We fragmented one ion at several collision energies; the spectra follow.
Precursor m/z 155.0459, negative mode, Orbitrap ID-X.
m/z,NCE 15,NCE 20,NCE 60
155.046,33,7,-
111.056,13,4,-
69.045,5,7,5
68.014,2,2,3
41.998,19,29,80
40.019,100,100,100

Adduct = [M-H]-
Fragments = 111.056 C5H7N2O-; 41.998 CNO-
Formula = C6H8N2O3
Smiles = CCn1[nH]c(C(=O)O)cc1=O
